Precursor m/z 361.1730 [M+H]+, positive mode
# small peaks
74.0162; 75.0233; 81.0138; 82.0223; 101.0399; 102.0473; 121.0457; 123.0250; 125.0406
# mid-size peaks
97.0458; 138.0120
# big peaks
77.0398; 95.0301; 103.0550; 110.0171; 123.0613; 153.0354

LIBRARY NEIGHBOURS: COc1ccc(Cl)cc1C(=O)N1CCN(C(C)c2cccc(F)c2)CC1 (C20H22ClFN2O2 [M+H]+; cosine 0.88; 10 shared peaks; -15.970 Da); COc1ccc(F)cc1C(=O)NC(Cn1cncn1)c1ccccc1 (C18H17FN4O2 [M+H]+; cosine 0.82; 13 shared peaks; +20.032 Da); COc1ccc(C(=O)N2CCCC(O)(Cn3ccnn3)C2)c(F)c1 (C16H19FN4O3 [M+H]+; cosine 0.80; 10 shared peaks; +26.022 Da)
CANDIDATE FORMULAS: C20H22F2N2O2 (+2.2 ppm), C23H21FN2O (+5.4 ppm), C19H30Cl2O2 (+9.5 ppm); 69 CHNOPSFCl formulas within 10 ppm
FORMULA: C20H22F2N2O2
FRAGMENTS: 153.0354 C8H6FO2+; 138.0120 C7H3FO2+; 75.0233 C6H3+
SMILES: COc1ccc(F)cc1C(=O)N1CCN(C(C)c2cccc(F)c2)CC1
INSTRUMENT: Bruker timsTOF Pro 2
COLLISION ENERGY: 60 eV
CCS: 184.4
